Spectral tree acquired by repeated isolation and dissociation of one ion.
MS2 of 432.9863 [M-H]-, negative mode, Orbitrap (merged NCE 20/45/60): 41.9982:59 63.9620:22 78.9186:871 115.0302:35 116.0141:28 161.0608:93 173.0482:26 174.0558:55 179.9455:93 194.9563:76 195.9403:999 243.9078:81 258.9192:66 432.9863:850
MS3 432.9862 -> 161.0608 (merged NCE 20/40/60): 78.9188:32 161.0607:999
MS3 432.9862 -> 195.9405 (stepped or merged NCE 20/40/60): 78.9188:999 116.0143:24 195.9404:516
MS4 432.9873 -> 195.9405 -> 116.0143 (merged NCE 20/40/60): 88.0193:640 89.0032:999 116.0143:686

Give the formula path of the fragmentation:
C18H14BrN2O4S- -(C8H5BrN2O2S)-> C10H9O2-
Q: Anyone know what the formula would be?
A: C18H15BrN2O4S
Q: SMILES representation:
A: COc1cccc(C2(C(=O)NS(=O)(=O)c3cc(Br)cc(C#N)c3)CC2)c1
